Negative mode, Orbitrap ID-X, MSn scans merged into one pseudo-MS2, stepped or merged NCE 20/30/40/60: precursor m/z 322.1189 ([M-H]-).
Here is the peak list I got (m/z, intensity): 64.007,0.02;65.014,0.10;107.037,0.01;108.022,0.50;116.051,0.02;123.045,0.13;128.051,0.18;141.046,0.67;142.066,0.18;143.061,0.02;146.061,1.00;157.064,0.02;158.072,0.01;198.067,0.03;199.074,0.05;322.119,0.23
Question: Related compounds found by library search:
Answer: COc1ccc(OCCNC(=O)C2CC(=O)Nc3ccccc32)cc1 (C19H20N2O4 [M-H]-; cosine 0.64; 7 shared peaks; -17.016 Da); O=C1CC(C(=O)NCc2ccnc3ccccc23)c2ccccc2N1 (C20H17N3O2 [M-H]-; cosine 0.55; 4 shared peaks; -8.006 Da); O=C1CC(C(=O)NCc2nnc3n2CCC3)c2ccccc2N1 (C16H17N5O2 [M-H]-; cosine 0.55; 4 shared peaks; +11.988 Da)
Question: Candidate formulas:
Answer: C10H21N5O5S (-0.5 ppm), C18H17N3O3 (-2.5 ppm), C12H22ClN3O5 (+4.3 ppm), C11H22N3O6P (+4.8 ppm); 22 CHNOPSFCl formulas within 5 ppm
Question: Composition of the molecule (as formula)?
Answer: C18H17N3O3
Question: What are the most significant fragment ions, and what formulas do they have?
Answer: 141.046 C9H5N2-, 128.051 C9H6N-, 108.022 C6H4O2-
Question: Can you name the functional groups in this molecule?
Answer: amide, methoxy, benzene ring, indole
Question: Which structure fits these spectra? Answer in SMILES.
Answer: COc1ccccc1OCC(=O)NN=Cc1c[nH]c2ccccc12
